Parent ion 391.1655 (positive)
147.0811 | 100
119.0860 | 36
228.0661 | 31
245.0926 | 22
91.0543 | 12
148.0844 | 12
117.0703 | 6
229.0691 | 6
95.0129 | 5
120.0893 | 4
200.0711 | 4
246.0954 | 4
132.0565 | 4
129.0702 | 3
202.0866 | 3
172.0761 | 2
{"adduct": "[M+H]+", "neutral_mass": "390.1580", "candidate_formulas": "C13H26ClF3N6S (+0.5 ppm), C23H22N2O4 (+0.7 ppm), C12H25ClF2N6O4 (-3.0 ppm), C16H24F6N2S (+4.6 ppm), C20H32ClFS2 (-9.2 ppm); 122 CHNOPSFCl formulas within 10 ppm", "formula": "C23H22N2O4", "smiles": "Cc1ccc(C(=O)NC2CCOc3c(C)cccc32)cc1NC(=O)c1ccco1", "name": "N-(2-methyl-5-{[(4S)-8-methyl-3,4-dihydro-2H-1-benzopyran-4-yl]carbamoyl}phenyl)furan-2-carboxamide", "instrument": "Bruker timsTOF Pro 2", "collision_energy": "stepped 20/40/60 eV", "ccs": "201.3"}
